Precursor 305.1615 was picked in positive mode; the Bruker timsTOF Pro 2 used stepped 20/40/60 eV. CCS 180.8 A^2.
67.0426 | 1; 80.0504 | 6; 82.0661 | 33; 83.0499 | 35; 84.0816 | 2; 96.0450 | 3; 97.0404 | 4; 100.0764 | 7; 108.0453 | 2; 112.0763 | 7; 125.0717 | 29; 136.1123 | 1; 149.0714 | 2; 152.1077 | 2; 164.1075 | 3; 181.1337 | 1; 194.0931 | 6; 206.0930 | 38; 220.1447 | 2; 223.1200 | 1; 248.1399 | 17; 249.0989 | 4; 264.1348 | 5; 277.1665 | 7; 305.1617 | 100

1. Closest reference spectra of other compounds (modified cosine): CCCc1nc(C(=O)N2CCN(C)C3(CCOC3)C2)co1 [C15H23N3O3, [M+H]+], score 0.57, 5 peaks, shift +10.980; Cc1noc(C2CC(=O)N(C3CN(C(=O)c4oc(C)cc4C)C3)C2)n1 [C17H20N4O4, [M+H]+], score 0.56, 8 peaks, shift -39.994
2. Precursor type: [M+H]+
3. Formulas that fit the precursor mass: C15H20N4O3 (+2.2 ppm), C14H25ClN2O3 (-3.8 ppm), C10H18F2N8O (-9.7 ppm); 20 CHNOPSFCl formulas within 10 ppm
4. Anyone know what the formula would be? C15H20N4O3
5. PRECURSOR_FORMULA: C15H21N4O3+
6. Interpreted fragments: 277.1665 C14H21N4O2+, 206.0930 C10H12N3O2+, 125.0717 C6H9N2O+, 112.0763 C6H10NO+, 100.0764 C5H10NO+, 83.0499 C5H7O+, 82.0661 C5H8N+, 80.0504 C5H6N+
7. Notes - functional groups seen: amide; piperidine; pyrrolidine
8. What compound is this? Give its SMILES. CC1(C(=O)N2CC3C(C2)C3NC(=O)Cc2nonc2C)CC1
